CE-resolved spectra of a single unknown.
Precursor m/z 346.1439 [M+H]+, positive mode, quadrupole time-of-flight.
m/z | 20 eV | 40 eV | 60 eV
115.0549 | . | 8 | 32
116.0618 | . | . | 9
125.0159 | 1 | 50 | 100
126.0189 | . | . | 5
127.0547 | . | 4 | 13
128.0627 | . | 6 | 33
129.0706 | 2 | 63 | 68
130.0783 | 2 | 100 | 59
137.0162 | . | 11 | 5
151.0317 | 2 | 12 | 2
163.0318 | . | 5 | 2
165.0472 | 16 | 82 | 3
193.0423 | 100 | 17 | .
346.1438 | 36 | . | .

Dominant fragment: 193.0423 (C11H10ClO+) at low energy, 125.0159 (C7H6Cl+) at high energy.
Q: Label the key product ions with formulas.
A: 193.0423 C11H10ClO+, 165.0472 C10H10Cl+, 151.0317 C9H8Cl+, 137.0162 C8H6Cl+, 130.0783 C10H10+, 129.0706 C10H9+, 128.0627 C10H8+, 127.0547 C10H7+
Q: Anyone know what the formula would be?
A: C17H20ClN5O
Q: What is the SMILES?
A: O=C(N1CCCC(c2nnn[nH]2)C1)C1(Cc2ccccc2Cl)CC1
Q: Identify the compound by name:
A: 1-{1-[(2-chlorophenyl)methyl]cyclopropanecarbonyl}-3-(1H-1,2,3,4-tetrazol-5-yl)piperidine
